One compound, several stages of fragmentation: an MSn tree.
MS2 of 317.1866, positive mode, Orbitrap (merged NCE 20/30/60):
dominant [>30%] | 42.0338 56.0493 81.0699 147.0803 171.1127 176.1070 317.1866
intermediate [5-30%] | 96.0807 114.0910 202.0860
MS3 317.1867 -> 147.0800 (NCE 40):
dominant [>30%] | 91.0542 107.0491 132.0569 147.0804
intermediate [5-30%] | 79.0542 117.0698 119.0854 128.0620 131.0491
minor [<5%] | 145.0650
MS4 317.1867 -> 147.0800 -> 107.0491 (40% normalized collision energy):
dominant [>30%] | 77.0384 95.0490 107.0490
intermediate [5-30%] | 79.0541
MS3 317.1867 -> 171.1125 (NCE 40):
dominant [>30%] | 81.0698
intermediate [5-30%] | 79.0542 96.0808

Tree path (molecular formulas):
C18H25N2O3+ -(C8H14N2O2)-> C10H11O+ -(C3H4)-> C7H7O+
C18H25N2O3+ -(C10H10O)-> C8H15N2O2+
Adduct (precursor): [M+H]+
Elemental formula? C18H24N2O3
Candidate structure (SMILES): O=C(NC1CCC(O)CC1)N1CC=C(c2ccc(O)cc2)CC1
